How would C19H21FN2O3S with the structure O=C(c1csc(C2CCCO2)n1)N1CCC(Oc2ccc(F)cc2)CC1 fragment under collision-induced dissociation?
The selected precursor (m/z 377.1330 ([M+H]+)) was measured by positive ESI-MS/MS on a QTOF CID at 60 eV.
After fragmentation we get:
182.027:100[C8H8NO2S+] 71.049:49[C4H7O+] 111.985:18[C4H2NOS+] 136.022:6[C7H6NS+] 152.017:4[C7H6NOS+] 154.032:4[C7H8NOS+] 200.038:4 164.017:4[C8H6NOS+] 83.991:4[C3H2NS+] 110.061:2
Ion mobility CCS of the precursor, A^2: 193.2
